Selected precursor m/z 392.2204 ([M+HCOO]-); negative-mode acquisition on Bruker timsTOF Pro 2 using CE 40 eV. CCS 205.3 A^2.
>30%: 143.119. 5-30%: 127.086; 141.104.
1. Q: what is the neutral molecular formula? C19H29N3O3
2. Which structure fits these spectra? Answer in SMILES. COc1cccc(C2CC(NC(=O)N(CCNC(C)=O)C(C)C)C2)c1
